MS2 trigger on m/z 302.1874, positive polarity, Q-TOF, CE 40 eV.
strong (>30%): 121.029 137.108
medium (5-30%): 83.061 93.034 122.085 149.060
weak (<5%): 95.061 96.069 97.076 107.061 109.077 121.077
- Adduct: [M+H]+
- Neutral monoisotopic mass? 301.1790
- Formula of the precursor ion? C17H24N3O2+
- Major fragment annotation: 149.060 C9H9O2+, 137.108 C8H13N2+, 122.085 C7H10N2+, 121.029 C7H5O2+, 83.061 C4H7N2+
- What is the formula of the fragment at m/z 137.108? C8H13N2+
- What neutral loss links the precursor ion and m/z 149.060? C8H15N3
- What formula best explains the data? C17H23N3O2
- Rings/DBs: 8
- Anyone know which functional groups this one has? amide, benzene ring, imidazole
- Compound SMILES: CCOc1ccc(C(=O)NC(c2nccn2C)C(C)C)cc1
- Proper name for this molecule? 4-ethoxy-N-[2-methyl-1-(1-methyl-1H-imidazol-2-yl)propyl]benzamide
